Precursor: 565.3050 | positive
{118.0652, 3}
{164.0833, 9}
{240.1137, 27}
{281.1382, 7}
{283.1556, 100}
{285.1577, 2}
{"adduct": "[2M+H]+", "formula": "C16H18N4O", "precursor_ion": "C32H37N8O2+", "fragments": "283.1556 C16H19N4O+; 281.1382 C16H17N4O+; 240.1137 C14H14N3O+; 164.0833 C8H10N3O+; 118.0652 C8H8N+", "rdbe": "10", "smiles": "N1(C(=O)c2n[nH]c3c2CN(C)CC3)Cc2ccccc2C1", "instrument": "Bruker timsTOF Pro 2", "collision_energy": "40 eV", "ccs": "243.0"}
